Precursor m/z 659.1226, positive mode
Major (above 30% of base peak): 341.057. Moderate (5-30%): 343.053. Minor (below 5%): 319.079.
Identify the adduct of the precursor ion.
[2M+Na]+
Best-fit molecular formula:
C15H14N2O4S
Annotate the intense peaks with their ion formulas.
341.057 C15H14N2NaO4S+
MS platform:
Bruker timsTOF Pro 2
Which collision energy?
20/40/60 eV combined
Collision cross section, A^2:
242.5
